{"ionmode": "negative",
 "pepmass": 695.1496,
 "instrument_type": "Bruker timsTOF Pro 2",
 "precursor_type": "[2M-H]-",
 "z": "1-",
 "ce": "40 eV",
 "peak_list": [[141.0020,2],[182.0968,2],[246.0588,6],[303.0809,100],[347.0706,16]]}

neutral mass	348.0780
formula	C16H16N2O5S
fragments	347.0706 C16H15N2O5S-; 303.0809 C15H15N2O3S-
rdbe	10
groups	carboxylic acid, amide, aniline nitrogen, sulfonamide, benzene ring
smiles	CNC(=O)c1ccc(S(=O)(=O)Nc2cccc(CC(=O)O)c2)cc1
